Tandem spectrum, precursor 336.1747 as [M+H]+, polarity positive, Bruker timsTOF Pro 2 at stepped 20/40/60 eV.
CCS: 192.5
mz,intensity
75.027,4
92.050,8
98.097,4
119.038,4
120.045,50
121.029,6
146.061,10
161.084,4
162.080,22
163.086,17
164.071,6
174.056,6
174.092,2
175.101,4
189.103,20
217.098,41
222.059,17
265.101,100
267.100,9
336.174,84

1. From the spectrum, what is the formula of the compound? C17H25N3O2S
2. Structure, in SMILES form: CSC(C)C(=O)Nc1ccc(C(=O)NCCN2CCCC2)cc1
